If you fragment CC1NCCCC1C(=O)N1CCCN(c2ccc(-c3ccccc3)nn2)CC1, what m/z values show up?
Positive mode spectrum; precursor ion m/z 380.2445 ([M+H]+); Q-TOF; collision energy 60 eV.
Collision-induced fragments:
(98.097 100), (171.091 21), (184.088 64), (198.103 35), (210.103 69), (212.119 90), (238.134 87), (255.161 25)
CCS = 191.6
